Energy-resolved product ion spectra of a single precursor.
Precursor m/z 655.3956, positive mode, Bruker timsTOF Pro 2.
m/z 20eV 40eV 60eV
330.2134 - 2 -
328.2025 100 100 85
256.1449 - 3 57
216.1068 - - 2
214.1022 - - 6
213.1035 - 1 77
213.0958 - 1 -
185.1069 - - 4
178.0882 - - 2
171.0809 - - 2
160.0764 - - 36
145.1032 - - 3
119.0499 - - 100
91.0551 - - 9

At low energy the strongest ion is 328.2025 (C19H26N3O2+), but at high energy 119.0499 (C8H7O+) outgrows it.
1. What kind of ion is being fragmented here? [2M+H]+
2. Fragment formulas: 328.2025 C19H26N3O2+; 256.1449 C15H18N3O+; 213.1035 C13H13N2O+; 160.0764 C10H10NO+; 119.0499 C8H7O+
3. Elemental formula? C19H25N3O2
4. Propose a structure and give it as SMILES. Cc1cc(C)n(Cc2cccc(C(=O)N3CCOCC3(C)C)c2)n1
